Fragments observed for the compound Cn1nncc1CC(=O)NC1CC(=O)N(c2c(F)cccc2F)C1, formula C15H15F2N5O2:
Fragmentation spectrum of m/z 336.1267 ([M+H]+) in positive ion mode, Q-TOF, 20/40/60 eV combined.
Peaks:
strong (>30%): 140.031 196.057 336.127
medium (5-30%): 113.072 120.025 124.051 127.036 128.042 141.078 148.031 148.056 168.062 308.121
weak (<5%): 97.064 154.047 266.111
